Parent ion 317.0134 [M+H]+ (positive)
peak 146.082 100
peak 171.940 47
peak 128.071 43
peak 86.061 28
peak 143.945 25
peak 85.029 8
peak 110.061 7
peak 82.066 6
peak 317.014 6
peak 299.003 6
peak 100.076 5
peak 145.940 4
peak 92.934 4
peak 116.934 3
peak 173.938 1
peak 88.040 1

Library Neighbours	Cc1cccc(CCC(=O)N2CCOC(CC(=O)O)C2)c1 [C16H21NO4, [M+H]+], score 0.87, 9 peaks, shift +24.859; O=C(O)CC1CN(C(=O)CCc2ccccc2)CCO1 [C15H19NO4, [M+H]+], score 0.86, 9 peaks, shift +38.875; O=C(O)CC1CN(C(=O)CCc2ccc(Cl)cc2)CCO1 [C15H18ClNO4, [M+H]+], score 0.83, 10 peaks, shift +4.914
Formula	C11H13BrN2O4
Fragments	171.940 C5H3BrNO+; 146.082 C6H12NO3+; 143.945 C4H3BrN+; 128.071 C6H10NO2+; 86.061 C4H8NO+
Groups	carboxylic acid, amide, morpholine, aryl bromide
Smiles	O=C(O)CC1CN(C(=O)c2cc(Br)c[nH]2)CCO1
Instrument	Bruker timsTOF Pro 2
Collision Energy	stepped 20/40/60 eV
Ccs	158.5
